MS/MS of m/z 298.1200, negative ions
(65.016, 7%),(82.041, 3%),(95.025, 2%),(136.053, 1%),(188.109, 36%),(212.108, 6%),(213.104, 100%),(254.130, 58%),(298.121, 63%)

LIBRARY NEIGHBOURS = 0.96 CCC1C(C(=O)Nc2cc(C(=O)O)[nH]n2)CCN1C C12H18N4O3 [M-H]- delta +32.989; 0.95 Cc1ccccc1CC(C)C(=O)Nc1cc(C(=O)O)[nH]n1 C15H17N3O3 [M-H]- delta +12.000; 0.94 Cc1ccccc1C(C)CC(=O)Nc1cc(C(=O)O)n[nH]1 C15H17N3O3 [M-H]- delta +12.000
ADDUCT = [M-H]-
FORMULA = C16H17N3O3
FRAGMENTS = 254.130 C15H16N3O-; 188.109 C12H14NO-; 65.016 C3HN2-
NEUTRAL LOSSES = CO2 (carbon dioxide) to 254.130
GROUPS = carboxylic acid; amide; benzene ring; pyrazole
SMILES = c1(C(=O)O)cc(NC(=O)C2CC(C)(c3ccccc3)C2)n[nH]1
NAME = 3-(3-methyl-3-phenylcyclobutaneamido)-1H-pyrazole-5-carboxylic acid
INSTRUMENT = Bruker timsTOF Pro 2
COLLISION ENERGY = 20 eV
CCS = 175.4
